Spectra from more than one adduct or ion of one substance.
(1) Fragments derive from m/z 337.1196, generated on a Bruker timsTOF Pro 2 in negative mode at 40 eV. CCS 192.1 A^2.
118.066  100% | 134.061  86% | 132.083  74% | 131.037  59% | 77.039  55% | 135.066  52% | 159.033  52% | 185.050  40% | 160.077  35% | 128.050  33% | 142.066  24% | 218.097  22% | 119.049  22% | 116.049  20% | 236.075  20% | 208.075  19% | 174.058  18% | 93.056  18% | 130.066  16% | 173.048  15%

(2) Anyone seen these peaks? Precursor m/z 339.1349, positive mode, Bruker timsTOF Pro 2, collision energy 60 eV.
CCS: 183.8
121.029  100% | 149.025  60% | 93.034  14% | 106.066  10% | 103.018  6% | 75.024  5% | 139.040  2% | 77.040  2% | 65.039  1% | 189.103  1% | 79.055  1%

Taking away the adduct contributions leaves 338.1269 from 337.1196 as [M-H]-, 338.1276 from 339.1349 as [M+H]+.
{"formula": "C19H18N2O4", "fragments": "from the [M-H]- precursor, 159.033 C9H5NO2-, 134.061 C8H8NO-, 132.083 C9H10N-, 118.066 C8H8N-, 77.039 C6H5-", "smiles": "CN(C(=O)c1cccc(C(=O)O)c1)C1CCN(c2ccccc2)C1=O", "name": "3-[methyl(2-oxo-1-phenylpyrrolidin-3-yl)carbamoyl]benzoic acid"}
